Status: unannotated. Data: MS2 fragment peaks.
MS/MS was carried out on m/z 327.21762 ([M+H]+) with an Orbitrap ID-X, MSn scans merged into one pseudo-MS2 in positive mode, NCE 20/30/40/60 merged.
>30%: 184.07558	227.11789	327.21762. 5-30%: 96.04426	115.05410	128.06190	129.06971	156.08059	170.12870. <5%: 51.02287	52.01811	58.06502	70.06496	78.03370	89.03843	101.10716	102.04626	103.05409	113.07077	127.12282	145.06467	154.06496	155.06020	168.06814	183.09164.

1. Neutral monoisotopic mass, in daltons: 326.2107
2. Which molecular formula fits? C19H26N4O
3. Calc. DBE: 9
4. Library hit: 1-METHYL-N-[2-(4-METHYLPIPERAZIN-1-YL)ETHYL]-4-PHENYL-1H-PYRROLE-2-CARBOXAMIDE
5. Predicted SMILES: CN1CCN(CCNC(=O)c2cc(-c3ccccc3)cn2C)CC1
